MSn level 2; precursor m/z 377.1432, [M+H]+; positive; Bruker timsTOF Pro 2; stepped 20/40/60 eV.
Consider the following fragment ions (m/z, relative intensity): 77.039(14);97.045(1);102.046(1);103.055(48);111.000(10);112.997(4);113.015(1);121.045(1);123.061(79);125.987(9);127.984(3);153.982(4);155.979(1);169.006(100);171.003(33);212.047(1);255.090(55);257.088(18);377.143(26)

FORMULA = C20H22ClFN2O2
GROUPS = amide, methoxy, tertiary amine, benzene ring, piperazine, aryl fluoride, aryl chloride
SMILES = COc1ccc(Cl)cc1C(=O)N1CCN(C(C)c2cccc(F)c2)CC1
NAME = 1-(5-chloro-2-methoxybenzoyl)-4-[1-(3-fluorophenyl)ethyl]piperazine
